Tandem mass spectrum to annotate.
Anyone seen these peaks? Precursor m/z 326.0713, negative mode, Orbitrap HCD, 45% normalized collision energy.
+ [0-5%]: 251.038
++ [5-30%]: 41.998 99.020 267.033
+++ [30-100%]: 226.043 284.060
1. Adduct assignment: [M-H]-
2. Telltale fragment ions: 41.998 = cyanate
3. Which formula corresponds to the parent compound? C17H14ClN3O2
4. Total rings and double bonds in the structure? 12
5. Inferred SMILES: CC(=O)NNC(=O)c1[nH]c2ccc(Cl)cc2c1-c1ccccc1
